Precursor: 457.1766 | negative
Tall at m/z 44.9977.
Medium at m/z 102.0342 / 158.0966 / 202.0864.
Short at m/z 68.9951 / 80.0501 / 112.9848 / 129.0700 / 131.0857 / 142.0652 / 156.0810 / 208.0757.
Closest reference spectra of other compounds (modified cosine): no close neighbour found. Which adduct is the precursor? [M+HCOO]-. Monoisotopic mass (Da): 412.1787. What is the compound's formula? C26H24N2O3. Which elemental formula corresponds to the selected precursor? C27H25N2O5-. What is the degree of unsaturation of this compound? 16. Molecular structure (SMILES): O=C1OC2(CCN(C(=O)NC(c3ccccc3)c3ccccc3)CC2)c2ccccc21. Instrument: Orbitrap ID-X. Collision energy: NCE 60.
